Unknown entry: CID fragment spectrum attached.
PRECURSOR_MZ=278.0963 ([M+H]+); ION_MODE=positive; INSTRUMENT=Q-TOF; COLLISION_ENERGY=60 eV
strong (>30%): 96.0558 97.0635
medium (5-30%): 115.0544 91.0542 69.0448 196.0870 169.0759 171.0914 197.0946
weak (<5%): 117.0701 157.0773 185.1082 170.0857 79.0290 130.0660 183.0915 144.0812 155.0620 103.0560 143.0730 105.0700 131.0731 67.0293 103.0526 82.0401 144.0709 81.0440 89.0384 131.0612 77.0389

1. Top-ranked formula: C13H15N3O2S
2. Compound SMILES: Cn1ccc(NS(=O)(=O)c2ccc3c(c2)CCC3)n1
